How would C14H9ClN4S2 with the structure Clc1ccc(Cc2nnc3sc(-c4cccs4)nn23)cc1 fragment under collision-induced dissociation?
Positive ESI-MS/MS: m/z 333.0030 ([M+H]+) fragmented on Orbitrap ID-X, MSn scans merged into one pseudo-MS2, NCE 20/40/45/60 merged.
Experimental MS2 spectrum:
<pre>
44.979 [21];
52.018 [9];
68.979 [12];
70.995 [11];
79.029 [49];
89.038 [10] C7H5+;
95.990 [54];
123.001 [81];
125.015 [36] C7H6Cl+;
126.967 [18];
220.995 [15] C8H5N4S2+;
333.003 [100] C14H10ClN4S2+
</pre>
